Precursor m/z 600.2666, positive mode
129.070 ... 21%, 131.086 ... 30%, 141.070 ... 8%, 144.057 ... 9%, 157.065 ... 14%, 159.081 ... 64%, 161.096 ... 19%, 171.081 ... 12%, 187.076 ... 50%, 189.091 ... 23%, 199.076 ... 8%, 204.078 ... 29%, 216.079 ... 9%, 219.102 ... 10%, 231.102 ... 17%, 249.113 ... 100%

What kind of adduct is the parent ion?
[M+NH4]+
Formula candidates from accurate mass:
C27H37Cl2F5N4 (+2.1 ppm), C28H38O13 (+2.6 ppm), C27H36F6N2O3S (-4.0 ppm); 289 CHNOPSFCl formulas within 5 ppm
Deduce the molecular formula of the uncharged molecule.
C28H38O13
Major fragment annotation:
249.113 C14H17O4+, 204.078 C12H12O3+, 189.091 C12H13O2+, 187.076 C12H11O2+, 159.081 C11H11O+
Which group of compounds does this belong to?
Lignans, neolignans and related compounds / Lignan glycosides
Structure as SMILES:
COc1cc(C2c3c(cc(OC)c(O)c3OC)CC(COC3OC(CO)C(O)C(O)C3O)C2CO)cc(OC)c1O
Instrument:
Orbitrap ID-X
Which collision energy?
NCE 60%
